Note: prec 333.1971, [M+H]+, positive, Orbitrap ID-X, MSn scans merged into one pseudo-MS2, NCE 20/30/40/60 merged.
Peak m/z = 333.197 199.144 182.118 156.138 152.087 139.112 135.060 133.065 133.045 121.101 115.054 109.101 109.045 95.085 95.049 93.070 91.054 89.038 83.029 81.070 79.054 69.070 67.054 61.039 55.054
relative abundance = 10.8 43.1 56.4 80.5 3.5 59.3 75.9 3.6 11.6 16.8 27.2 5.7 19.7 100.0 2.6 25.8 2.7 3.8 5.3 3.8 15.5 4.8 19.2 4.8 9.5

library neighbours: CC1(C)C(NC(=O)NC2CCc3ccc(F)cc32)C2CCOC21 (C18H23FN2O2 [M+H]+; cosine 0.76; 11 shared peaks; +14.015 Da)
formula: C19H25FN2O2
fragments: 199.144 C10H19N2O2+, 182.118 C10H16NO2+, 156.138 C9H18NO+, 139.112 C9H15O+, 135.060 C9H8F+, 115.054 C9H7+, 95.085 C7H11+, 93.070 C7H9+
smiles: C1CC(NC(=O)NC2CCc3c(F)cccc32)C2(C1)CCOCC2
